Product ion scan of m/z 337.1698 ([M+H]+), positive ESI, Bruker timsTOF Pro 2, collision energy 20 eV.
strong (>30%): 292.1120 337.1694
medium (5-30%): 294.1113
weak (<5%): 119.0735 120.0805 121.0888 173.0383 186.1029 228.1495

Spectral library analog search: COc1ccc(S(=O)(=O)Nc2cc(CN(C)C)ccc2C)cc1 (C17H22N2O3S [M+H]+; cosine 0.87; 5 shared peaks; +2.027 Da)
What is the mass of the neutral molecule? 336.1620
MolecularFormula: C16H24N4O2S
Peak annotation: 292.1120 C14H18N3O2S+
Which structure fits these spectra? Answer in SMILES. Cc1ccc(CN(C)C)cc1NS(=O)(=O)c1cnn(C(C)C)c1
